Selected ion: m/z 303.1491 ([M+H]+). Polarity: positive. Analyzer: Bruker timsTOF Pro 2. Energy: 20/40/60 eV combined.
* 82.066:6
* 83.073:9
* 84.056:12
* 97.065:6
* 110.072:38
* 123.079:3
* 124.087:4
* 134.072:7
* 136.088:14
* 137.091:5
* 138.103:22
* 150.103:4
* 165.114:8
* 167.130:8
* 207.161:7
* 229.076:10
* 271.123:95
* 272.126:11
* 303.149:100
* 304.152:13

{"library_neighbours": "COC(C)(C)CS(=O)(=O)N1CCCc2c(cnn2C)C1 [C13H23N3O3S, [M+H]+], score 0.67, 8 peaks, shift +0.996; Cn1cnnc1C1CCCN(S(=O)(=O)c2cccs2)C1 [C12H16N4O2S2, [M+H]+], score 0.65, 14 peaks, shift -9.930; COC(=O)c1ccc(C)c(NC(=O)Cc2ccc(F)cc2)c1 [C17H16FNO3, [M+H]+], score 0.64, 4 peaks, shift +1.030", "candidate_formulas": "C12H22N4O3S (+1.9 ppm), C9H20F2N4O5 (+5.5 ppm), C12H22F4N2S (-7.1 ppm); 31 CHNOPSFCl formulas within 10 ppm", "formula": "C12H22N4O3S", "fragments": "271.123 C11H19N4O2S+, 138.103 C7H12N3+, 110.072 C5H8N3+", "neutral_losses": "CH4O (methanol) to 271.123", "name": "1-(2-methoxypropanesulfonyl)-3-(4-methyl-4H-1,2,4-triazol-3-yl)piperidine", "smiles": "COC(C)CS(=O)(=O)N1CCCC(c2nncn2C)C1"}
